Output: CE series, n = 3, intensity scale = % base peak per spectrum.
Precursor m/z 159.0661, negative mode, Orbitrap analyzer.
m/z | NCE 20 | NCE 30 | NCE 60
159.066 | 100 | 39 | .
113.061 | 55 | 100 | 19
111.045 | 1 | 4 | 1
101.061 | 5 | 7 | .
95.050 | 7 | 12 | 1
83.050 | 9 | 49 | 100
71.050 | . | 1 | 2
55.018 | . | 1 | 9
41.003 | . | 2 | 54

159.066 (C7H11O4-) is most intense at low collision energy but is overtaken by 83.050 (C5H7O-) at high collision energy.
Adduct: [M-H]-
Fragments: 113.061 C6H9O2-, 95.050 C6H7O-, 83.050 C5H7O-, 41.003 C2HO-
Formula: C7H12O4
Smiles: CC(O)(C(=O)O)C1CCOC1
